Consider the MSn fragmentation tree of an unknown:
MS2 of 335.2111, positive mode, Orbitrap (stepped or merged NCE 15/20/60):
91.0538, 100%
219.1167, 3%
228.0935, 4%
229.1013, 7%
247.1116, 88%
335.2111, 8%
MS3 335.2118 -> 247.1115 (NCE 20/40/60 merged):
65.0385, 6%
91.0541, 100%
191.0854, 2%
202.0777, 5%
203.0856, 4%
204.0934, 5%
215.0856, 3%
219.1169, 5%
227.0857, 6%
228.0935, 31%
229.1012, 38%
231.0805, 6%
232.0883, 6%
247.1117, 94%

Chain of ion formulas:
C22H27N2O+ -(C4H12N2)-> C18H15O+
Question: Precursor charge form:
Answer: [M+H]+
Question: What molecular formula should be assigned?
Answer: C22H26N2O
Question: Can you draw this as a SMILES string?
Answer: N(CCN(C)C)Cc1c(OCc2ccccc2)ccc2ccccc12
Question: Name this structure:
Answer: N-{[2-(benzyloxy)-1-naphthyl]methyl}-N-[2-(dimethylamino)ethyl]amine
